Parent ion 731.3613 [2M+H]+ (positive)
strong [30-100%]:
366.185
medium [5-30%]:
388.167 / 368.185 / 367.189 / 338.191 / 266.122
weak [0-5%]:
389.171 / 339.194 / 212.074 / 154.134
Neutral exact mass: 365.1773
Write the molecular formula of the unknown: C18H27N3O3S
Which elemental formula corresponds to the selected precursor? C36H55N6O6S2+
Assigned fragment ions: 266.122 C14H20NO2S+
What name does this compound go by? 1-{1-[2-(propan-2-yl)benzenesulfonyl]piperidin-3-yl}piperazin-2-one
Assigned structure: CC(C)c1ccccc1S(=O)(=O)N1CCCC(N2CCNCC2=O)C1
Which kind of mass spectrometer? Bruker timsTOF Pro 2
Energy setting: stepped 20/40/60 eV
CCS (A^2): 261.6
